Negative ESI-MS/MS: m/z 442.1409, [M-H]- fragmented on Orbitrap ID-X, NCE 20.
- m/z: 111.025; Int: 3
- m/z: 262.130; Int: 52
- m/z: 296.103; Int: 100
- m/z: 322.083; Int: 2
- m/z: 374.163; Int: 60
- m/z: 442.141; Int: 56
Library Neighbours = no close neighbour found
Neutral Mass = 443.1481
Formula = C25H21N3O5
Fragments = 296.103 C16H14N3O3-
Groups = amide; lactam; benzene ring
Smiles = CC1Oc2ccc(NC(=O)c3cccc(NC(=O)C4Cc5ccccc5O4)c3)cc2NC1=O
